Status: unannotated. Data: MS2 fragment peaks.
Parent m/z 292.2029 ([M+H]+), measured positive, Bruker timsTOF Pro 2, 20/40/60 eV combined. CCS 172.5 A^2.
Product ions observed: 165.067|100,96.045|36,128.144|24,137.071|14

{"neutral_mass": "291.1947", "precursor_ion": "C16H26N3O2+", "fragments": "165.067 C8H9N2O2+, 137.071 C7H9N2O+, 128.144 C8H18N+, 96.045 C5H6NO+", "formula": "C16H25N3O2", "rdbe": "6", "groups": "amide; pyrimidine", "smiles": "Cc1nc(C)c(CC(=O)N(CCC(C)C)C2CC2)c(=O)[nH]1"}
